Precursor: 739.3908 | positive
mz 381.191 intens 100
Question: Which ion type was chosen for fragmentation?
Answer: [2M+Na]+
Question: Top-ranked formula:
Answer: C19H26N4O3
Question: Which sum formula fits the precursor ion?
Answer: C38H52N8NaO6+
Question: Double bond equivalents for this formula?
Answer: 9
Question: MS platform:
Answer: Bruker timsTOF Pro 2
Question: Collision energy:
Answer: 40 eV
Question: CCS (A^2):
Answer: 273.7
